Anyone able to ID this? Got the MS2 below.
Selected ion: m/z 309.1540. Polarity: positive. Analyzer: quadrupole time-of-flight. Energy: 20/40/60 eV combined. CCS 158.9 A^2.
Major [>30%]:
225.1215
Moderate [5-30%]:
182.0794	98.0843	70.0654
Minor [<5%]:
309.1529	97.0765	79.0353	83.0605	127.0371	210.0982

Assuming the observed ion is [M+H]+, M is 309.1540 - 1.0073 = 308.1467 Da.
26 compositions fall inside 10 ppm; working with C12H19F3N4O2 (+2.3 ppm; RDBE 4).
With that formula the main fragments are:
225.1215 C9H16F3N2O+, loss of C3H4N2O
182.0794 C7H11F3NO+, loss of C5H9N3O
98.0843 C5H10N2+, loss of C7H10F3N2O2
97.0765 C5H9N2+, loss of C7H11F3N2O2
79.0353 C3H5F2+, loss of C9H15FN4O2
70.0654 C4H8N+, loss of C8H12F3N3O2
Pieces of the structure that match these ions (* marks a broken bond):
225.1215 *C1CN(CC(C)(O)C(F)(F)F)CCN1C
182.0794 *CCN(C*)CC(C)(O)C(F)(F)F
98.0843 *C1CN(*)CCN1C
97.0765 *C1CN(*)CCN1C
Spectrum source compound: N1(C)CCN(CC(C)(O)C(F)(F)F)CC1c1nc(C)no1, C12H19F3N4O2.
